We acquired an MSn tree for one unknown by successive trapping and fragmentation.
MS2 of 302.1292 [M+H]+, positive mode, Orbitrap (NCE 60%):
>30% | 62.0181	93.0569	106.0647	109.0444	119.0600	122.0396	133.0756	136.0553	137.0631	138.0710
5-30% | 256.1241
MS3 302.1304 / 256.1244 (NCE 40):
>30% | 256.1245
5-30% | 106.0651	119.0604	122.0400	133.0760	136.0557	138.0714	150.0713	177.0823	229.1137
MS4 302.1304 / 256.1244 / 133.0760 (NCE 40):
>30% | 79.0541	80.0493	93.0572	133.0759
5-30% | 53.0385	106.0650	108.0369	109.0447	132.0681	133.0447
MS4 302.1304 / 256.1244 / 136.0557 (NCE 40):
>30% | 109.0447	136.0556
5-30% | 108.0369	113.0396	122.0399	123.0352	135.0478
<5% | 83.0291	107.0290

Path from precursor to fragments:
C16H17FN3O2+, minus CH2O2 gives C15H15FN3+, minus C7H6FN gives C8H9N2+
C16H17FN3O2+, minus CH2O2 gives C15H15FN3+, minus C7H8N2 gives C8H7FN+
FORMULA	C16H16FN3O2
SMILES	O=C(O)c1cccc(N2CCN(c3ccc(F)cc3)CC2)n1
